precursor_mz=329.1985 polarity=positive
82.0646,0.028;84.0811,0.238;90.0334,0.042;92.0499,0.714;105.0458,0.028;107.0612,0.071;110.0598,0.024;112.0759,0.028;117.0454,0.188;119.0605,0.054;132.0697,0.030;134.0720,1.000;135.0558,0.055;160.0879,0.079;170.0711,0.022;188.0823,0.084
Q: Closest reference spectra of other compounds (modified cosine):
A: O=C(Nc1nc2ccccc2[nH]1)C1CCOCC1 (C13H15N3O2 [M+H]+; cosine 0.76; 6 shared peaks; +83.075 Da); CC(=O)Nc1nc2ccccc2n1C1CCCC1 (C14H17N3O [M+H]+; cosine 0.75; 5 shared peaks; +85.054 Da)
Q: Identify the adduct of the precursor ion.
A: [M+H]+
Q: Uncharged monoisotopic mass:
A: 328.1899
Q: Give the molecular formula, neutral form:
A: C18H24N4O2
Q: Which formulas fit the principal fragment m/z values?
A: 188.0823 C10H10N3O+; 160.0879 C9H10N3+; 135.0558 C7H7N2O+; 134.0720 C7H8N3+; 117.0454 C7H5N2+; 107.0612 C6H7N2+; 92.0499 C6H6N+; 84.0811 C5H10N+
Q: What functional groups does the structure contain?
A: amide, pyridine, piperidine
Q: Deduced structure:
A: Cc1cccnc1-c1noc(C2CCCN(C(=O)C(C)(C)C)C2)n1
Q: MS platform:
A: Bruker timsTOF Pro 2
Q: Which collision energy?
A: 60 eV
